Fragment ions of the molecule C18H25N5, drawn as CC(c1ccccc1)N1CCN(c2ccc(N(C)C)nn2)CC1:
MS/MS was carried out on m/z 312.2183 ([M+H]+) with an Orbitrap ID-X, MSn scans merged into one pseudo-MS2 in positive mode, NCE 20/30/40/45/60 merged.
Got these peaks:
Tall: 105.070 [C8H9+] 165.113 [C8H13N4+] 208.156 [C10H18N5+] 312.218 [C18H26N5+]
Medium: 109.063 [C5H7N3+] 122.071 [C6H8N3+] 137.082 [C6H9N4+] 151.098 [C7H11N4+]
